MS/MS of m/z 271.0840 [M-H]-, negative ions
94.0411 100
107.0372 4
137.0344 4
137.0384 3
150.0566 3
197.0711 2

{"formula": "C13H12N4O3", "groups": "amide; nitro; benzene ring", "smiles": "O=C(CCc1cccc([N+](=O)[O-])c1)Nc1cnccn1", "instrument": "Bruker timsTOF Pro 2", "collision_energy": "40 eV", "ccs": "163.0"}
